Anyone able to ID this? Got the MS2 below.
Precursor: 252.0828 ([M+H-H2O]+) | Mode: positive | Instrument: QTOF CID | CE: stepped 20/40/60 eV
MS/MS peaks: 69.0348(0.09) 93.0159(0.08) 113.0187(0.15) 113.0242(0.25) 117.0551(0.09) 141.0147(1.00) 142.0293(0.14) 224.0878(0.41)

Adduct [M+H-H2O]+ -> M = 252.0828 + 17.0033 = 269.0861 Da
23 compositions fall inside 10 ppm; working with C13H13F2NO3 (-1.0 ppm; RDBE 7).
Fragments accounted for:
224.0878 C12H12F2NO+, loss of carbon monoxide (CO)
141.0147 C7H3F2O+, loss of C6H9NO
113.0187 C6H3F2+, loss of C7H9NO2
69.0348 C4H5O+, loss of C9H7F2NO
Suggested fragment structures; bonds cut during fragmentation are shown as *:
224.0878 *C1CCCCN1C(=O)c1cc(F)cc(F)c1
141.0147 *C(=O)c1cc(F)cc(F)c1
113.0187 *c1cc(F)cc(F)c1
Confirmed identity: 1-(3,5-difluorobenzoyl)piperidine-2-carboxylic acid, C13H13F2NO3, O=C(O)C1CCCCN1C(=O)c1cc(F)cc(F)c1
